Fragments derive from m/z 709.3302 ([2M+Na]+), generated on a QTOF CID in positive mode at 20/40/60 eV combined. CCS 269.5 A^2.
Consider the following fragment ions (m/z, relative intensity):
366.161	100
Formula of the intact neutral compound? C19H22FN3O2
